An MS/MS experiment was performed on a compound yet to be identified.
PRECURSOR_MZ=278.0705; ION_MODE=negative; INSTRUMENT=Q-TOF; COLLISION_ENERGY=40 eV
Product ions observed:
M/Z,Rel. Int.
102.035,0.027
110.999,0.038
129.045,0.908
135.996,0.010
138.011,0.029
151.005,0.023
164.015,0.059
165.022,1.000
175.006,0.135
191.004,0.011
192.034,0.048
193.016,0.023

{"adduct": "[M-H]-", "formula": "C13H14ClN3O2", "smiles": "CC(C)(O)C(=O)Nc1cnn(-c2ccc(Cl)cc2)c1"}
